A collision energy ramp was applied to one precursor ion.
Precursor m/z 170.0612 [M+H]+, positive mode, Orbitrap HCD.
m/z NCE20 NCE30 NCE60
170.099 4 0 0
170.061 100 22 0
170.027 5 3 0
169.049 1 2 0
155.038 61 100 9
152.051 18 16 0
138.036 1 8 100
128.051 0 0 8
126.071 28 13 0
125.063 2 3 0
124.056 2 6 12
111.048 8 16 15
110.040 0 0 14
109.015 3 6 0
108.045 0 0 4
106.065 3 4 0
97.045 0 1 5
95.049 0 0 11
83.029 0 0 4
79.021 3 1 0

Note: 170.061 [C8H9FNO2+] is the top peak at low CE, replaced by 138.036 [C7H5FNO+] once the energy is high.
Major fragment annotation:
155.038 C7H6FNO2+, 152.051 C8H7FNO+, 138.036 C7H5FNO+, 126.071 C7H9FN+, 124.056 C7H7FN+, 111.048 C6H6FN+, 110.040 C6H5FN+, 95.049 C6H7O+
Which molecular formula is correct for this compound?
C8H8FNO2
What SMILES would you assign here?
CNc1ccc(C(=O)O)cc1F
